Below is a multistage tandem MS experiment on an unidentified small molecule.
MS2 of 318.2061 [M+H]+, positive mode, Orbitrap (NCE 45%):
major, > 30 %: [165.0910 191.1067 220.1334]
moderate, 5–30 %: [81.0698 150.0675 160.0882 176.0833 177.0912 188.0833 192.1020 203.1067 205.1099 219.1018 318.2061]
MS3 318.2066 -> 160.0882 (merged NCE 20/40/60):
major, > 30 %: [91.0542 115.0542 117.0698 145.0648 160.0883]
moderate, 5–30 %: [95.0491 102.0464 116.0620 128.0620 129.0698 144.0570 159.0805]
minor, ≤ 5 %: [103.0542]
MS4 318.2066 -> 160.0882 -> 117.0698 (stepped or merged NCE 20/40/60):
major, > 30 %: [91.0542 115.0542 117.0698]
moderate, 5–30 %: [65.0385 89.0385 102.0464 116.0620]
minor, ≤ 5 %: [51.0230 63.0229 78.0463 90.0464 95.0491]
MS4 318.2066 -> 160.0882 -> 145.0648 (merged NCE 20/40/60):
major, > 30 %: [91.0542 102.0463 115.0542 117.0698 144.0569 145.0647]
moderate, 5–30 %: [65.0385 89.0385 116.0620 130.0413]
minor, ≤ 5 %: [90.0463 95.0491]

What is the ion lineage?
C19H28NO3+ -(C8H16NO2)-> C11H12O+ -(C2H3O)-> C9H9+
C19H28NO3+ -(C8H16NO2)-> C11H12O+ -(CH3)-> C10H9O+
Question: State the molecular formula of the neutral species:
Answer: C19H27NO3
Question: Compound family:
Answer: Tetrahydroisoquinolines
Question: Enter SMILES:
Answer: COc1cc2c(cc1OC)C1CC(=O)C(CC(C)C)CN1CC2
